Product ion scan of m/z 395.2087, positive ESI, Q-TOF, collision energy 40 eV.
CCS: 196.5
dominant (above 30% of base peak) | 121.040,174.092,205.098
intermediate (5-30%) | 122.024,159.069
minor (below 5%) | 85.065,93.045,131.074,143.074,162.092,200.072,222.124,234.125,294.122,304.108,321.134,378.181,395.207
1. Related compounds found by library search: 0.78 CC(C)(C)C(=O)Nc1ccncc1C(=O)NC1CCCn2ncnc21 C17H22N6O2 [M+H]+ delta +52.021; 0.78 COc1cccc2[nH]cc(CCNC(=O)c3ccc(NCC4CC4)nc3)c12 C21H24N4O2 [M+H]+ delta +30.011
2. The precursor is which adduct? [M+H]+
3. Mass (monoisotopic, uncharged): 394.2005
4. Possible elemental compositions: C22H26N4O3 (+2.4 ppm), C18H31FO8 (+2.9 ppm), C21H30O7 (+5.8 ppm); 71 CHNOPSFCl formulas within 10 ppm
5. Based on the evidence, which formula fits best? C22H26N4O3
6. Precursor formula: C22H27N4O3+
7. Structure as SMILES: COc1ccc2[nH]cc(CCNC(=O)c3ccc(NC(=O)C(C)(C)C)nc3)c2c1
